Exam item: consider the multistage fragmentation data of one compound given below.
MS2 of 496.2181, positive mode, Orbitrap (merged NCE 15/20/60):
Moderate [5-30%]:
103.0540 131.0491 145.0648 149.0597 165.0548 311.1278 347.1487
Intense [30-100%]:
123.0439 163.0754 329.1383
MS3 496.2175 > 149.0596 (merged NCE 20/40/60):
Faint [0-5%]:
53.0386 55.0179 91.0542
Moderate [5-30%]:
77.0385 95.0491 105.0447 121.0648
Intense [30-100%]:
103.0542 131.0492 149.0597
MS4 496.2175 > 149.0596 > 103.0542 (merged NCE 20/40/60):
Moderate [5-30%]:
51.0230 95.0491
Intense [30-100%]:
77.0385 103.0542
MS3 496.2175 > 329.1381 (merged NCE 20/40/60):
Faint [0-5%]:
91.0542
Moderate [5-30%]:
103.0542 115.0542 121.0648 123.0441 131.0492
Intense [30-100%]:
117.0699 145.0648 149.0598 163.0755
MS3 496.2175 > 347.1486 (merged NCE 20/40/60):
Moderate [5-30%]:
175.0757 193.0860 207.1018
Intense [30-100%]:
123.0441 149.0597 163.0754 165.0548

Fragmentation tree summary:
C24H34NO10+ -(C15H25NO8)-> C9H9O2+ -(CH2O2)-> C8H7+
C24H34NO10+ -(C5H13NO5)-> C19H21O5+
C24H34NO10+ -(C5H11NO4)-> C19H23O6+
Adduct	[M+NH4]+
Formula	C24H30O10
Class	Diarylheptanoids / Linear diarylheptanoids
Np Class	Shikimates and Phenylpropanoids / Diarylheptanoids
Smiles	O=C(CCc1ccc(O)c(O)c1)CC(CCc1ccc(O)c(O)c1)OC1OCC(O)C(O)C1O
Name	Oregonin
